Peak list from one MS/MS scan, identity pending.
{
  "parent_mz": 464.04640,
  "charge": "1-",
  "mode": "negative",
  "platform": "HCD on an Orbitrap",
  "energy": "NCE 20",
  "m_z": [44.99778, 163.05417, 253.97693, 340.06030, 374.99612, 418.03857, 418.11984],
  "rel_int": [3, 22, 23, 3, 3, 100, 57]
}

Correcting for [M+HCOO]-, the parent compound comes out at 464.04640 - 44.9982 = 419.0482 Da.
130 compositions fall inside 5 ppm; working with C16H19Cl2N3O4S (+2.1 ppm; RDBE 8).
The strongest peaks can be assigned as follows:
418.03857 C16H18Cl2N3O4S-, loss of formic acid from the adduct (CH2O2)
163.05417 C5H11N2O2S-, loss of C12H9Cl2NO4
Here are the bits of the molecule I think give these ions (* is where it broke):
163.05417 *N1CCN(S(C)(=O)=O)CC1
Verdict: CS(=O)(=O)N1CCN(C(=O)CNC(=O)C=Cc2ccc(Cl)c(Cl)c2)CC1 (formula C16H19Cl2N3O4S).
